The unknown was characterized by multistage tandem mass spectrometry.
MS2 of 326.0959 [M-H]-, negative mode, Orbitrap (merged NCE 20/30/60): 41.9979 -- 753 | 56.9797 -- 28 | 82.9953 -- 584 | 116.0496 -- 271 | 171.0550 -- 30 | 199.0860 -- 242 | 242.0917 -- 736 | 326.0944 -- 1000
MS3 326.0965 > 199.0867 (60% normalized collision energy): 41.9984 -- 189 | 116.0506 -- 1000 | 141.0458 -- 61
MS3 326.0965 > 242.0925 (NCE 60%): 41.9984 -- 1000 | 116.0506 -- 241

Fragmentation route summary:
C17H16N3O2S- -(C5H5NOS)-> C12H11N2O-
C17H16N3O2S- -(C4H4S)-> C13H12N3O2-
Q: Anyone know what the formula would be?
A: C17H17N3O2S
Q: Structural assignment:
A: O=C(NCCCNC(=O)c1cccs1)c1cc2ccccc2[nH]1
